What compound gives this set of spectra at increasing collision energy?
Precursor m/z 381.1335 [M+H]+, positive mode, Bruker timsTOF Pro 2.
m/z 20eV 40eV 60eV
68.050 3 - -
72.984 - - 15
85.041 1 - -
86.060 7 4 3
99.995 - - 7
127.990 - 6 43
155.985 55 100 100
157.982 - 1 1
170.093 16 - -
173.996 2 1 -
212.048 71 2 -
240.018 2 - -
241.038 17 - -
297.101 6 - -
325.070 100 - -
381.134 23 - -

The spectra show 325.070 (C13H14ClN4O4+) as the strongest signal at low energy, with 155.985 (C6H3ClNO2+) taking its place at high energy.
1. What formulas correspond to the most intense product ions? 325.070 C13H14ClN4O4+, 241.038 C10H10ClN2O3+, 212.048 C10H11ClNO2+, 170.093 C7H12N3O2+, 155.985 C6H3ClNO2+, 127.990 C5H3ClNO+
2. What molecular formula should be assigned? C17H21ClN4O4
3. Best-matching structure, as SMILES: Cc1nnc(C2CC(O)CN2C(=O)c2cnc(OCC(C)C)c(Cl)c2)o1
